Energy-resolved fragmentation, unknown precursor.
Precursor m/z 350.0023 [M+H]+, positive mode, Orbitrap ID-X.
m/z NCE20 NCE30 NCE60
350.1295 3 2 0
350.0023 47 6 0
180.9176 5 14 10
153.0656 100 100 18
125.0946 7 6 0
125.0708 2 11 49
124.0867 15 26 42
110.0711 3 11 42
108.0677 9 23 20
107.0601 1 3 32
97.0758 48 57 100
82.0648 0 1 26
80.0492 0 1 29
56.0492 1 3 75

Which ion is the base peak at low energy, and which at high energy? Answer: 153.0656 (C7H9N2O2+) and 97.0758 (C5H9N2+), respectively.
1. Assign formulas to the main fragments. 180.9176 C4H2ClO2S2+, 153.0656 C7H9N2O2+, 125.0708 C6H9N2O+, 124.0867 C6H10N3+, 110.0711 C5H8N3+, 108.0677 C6H8N2+, 107.0601 C6H7N2+, 97.0758 C5H9N2+
2. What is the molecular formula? C11H12ClN3O4S2
3. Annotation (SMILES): Cc1c(C(NS(=O)(=O)c2ccc(Cl)s2)C(=O)O)cnn1C
4. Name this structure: 2-(5-chlorothiophene-2-sulfonamido)-2-(1,5-dimethyl-1H-pyrazol-4-yl)acetic acid
